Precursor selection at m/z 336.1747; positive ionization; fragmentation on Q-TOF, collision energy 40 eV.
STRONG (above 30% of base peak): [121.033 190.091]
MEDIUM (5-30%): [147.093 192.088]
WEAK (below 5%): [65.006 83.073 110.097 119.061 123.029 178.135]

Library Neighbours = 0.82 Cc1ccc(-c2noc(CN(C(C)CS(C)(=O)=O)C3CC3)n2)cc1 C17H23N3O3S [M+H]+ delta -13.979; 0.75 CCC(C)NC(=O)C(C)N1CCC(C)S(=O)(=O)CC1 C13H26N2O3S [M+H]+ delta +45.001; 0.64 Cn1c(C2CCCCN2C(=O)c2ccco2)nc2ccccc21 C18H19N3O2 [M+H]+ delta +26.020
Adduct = [M+H]+
Formula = C17H25N3O2S
Precursor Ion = C17H26N3O2S+
Rdbe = 7
Smiles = c12ccccc1nc(C1CCCN1CCCS(C)(=O)=O)n2CC
Name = 1-ethyl-2-[1-(3-methanesulfonylpropyl)pyrrolidin-2-yl]-1H-1,3-benzodiazole
